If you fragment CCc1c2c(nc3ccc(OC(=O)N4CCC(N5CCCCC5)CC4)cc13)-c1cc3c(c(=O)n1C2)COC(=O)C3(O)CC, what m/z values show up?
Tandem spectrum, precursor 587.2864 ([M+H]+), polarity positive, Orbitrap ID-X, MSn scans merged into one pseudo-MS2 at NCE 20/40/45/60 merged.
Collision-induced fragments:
# m (5-30%)
587.2865, 110.0598, 67.0540, 84.0805, 331.1442, 111.1041, 86.0961, 56.0494, 54.0338, 98.0962, 94.0650, 316.1211
# s (above 30% of base peak)
124.1119, 167.1178, 96.0807, 195.1491
